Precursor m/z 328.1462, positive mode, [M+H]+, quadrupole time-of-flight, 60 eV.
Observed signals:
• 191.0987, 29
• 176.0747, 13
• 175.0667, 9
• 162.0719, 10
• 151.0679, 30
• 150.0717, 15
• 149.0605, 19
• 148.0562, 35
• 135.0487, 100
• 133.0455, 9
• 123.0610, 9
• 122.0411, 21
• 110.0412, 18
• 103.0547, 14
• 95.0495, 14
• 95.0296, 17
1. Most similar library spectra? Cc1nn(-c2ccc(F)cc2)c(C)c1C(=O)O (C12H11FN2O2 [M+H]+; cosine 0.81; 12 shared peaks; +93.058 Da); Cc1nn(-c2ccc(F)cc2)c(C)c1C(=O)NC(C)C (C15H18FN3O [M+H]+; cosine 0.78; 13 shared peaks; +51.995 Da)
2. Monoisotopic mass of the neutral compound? 327.1383
3. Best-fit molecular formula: C18H18FN3O2
4. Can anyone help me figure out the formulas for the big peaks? 191.0987 C11H12FN2+, 95.0495 C6H7O+, 95.0296 C6H4F+
5. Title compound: 1-(4-fluorophenyl)-N-[1-(furan-2-yl)ethyl]-3,5-dimethyl-1H-pyrazole-4-carboxamide
6. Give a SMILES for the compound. Cc1nn(-c2ccc(F)cc2)c(C)c1C(=O)NC(C)c1ccco1
